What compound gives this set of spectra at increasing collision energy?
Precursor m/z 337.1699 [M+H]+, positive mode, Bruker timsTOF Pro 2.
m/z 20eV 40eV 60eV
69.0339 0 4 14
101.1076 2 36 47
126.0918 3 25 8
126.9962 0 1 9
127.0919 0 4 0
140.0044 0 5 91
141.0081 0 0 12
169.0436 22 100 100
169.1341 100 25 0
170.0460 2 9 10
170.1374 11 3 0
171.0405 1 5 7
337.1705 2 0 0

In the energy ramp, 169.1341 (C9H17N2O+) starts as the base peak and 169.0436 (C7H9N2OS+) ends as it.
- What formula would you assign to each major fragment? 169.1341 C9H17N2O+; 169.0436 C7H9N2OS+; 140.0044 C5H4N2OS+; 126.0918 C7H12NO+; 101.1076 C5H13N2+; 69.0339 C4H5O+
- Neutral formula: C16H24N4O2S
- Please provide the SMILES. C(C)Cc1csc(NC(=O)N2CCCN(C(=O)C3CC3)CC2)n1
